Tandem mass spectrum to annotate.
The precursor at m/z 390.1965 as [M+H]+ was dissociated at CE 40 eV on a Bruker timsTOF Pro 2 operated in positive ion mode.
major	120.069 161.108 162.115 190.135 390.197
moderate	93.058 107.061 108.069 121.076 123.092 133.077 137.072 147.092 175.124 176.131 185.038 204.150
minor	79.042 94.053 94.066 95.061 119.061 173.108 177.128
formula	C19H27N5O2S
smiles	CN(C)c1ccc(S(=O)(=O)N(C)CC2CCN(c3ccncc3)CC2)cn1
